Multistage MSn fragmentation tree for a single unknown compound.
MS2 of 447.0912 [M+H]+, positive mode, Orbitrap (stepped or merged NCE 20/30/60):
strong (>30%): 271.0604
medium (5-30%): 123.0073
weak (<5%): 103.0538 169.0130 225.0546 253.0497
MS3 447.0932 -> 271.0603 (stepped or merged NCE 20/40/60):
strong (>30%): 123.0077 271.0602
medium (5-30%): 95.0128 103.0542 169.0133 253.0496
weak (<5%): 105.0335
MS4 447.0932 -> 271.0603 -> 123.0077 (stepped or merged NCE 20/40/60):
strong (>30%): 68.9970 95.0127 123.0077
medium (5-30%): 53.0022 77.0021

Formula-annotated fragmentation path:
C21H19O11+ -(C6H8O6)-> C15H11O5+ -(C9H8O2)-> C6H3O3+
{"formula": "C21H18O11", "smiles": "O=C(O)C1OC(Oc2cc3oc(-c4ccccc4)cc(=O)c3c(O)c2O)C(O)C(O)C1O", "name": "Baicalin"}
